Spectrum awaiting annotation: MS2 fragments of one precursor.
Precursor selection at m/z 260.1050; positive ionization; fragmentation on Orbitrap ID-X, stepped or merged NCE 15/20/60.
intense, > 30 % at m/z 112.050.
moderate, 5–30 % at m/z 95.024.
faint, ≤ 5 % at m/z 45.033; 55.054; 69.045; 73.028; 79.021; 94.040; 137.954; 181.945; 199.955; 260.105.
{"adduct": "[M+H]+", "neutral_mass": "259.0968", "precursor_ion": "C10H15FN3O4+", "fragments": "112.050 C4H6N3O+, 95.024 C4H3N2O+, 69.045 C3H5N2+", "formula": "C10H14FN3O4", "rdbe": "5", "class": "Pyrimidine nucleosides / Pyrimidine 2-deoxyribonucleosides", "groups": "alcohol, pyrimidine", "smiles": "CC1(F)C(O)C(CO)OC1n1ccc(N)nc1=O"}
